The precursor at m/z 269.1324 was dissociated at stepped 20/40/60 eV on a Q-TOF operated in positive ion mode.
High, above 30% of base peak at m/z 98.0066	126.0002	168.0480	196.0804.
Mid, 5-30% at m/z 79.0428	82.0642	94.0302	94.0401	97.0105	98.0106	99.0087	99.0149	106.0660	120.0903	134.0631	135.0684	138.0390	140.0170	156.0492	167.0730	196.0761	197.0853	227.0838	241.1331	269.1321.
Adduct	[M+H]+
Formula	C13H20N2O2S
Groups	alcohol, secondary amine, thiazole
Smiles	OCC1(NCc2cnc(C3CCCO3)s2)CCC1
Name	[1-({[2-(oxolan-2-yl)-1,3-thiazol-5-yl]methyl}amino)cyclobutyl]methanol
